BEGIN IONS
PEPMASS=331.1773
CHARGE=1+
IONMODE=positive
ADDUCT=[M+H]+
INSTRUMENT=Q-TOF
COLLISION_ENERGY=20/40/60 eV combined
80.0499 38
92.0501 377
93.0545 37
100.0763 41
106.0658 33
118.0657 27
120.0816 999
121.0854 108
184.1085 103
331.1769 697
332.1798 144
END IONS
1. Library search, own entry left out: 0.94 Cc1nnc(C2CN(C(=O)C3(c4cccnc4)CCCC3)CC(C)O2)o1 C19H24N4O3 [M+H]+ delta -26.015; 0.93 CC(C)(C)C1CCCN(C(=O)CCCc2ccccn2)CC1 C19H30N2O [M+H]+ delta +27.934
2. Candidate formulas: C17H22N4O3 (+2.5 ppm), C15H19FN8 (-5.0 ppm), C14H23F5N2O (-9.2 ppm); 39 CHNOPSFCl formulas within 10 ppm
3. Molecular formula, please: C17H22N4O3
4. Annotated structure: Cc1nnc(C2CN(C(=O)C(C)(C)c3cccnc3)CC(C)O2)o1
